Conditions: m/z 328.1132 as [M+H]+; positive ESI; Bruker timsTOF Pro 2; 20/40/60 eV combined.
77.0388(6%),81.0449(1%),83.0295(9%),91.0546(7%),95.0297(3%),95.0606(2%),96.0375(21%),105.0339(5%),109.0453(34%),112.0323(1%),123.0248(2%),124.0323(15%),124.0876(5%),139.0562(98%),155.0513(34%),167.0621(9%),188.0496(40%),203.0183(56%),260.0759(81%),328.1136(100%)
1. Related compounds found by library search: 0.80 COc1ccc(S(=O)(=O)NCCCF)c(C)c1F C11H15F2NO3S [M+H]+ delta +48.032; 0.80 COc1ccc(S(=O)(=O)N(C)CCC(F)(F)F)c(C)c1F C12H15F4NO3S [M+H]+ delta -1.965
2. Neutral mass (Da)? 327.1053
3. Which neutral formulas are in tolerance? C14H18FN3O3S (+1.9 ppm), C13H20ClF2NO4 (+3.2 ppm), C10H17F3N5O2P (-3.9 ppm); 57 CHNOPSFCl formulas within 10 ppm
4. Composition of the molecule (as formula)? C14H18FN3O3S
5. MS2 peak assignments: 260.0759 C11H15FNO3S+; 203.0183 C8H8FO3S+; 139.0562 C8H8FO+; 109.0453 C7H6F+; 96.0375 C6H5F+
6. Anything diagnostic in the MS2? 109.0453 = fluorobenzyl, 77.0388 = phenyl
7. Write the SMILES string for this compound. COc1ccc(S(=O)(=O)N(C)CCn2cccn2)c(C)c1F
8. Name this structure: 3-fluoro-4-methoxy-N,2-dimethyl-N-[2-(1H-pyrazol-1-yl)ethyl]benzene-1-sulfonamide
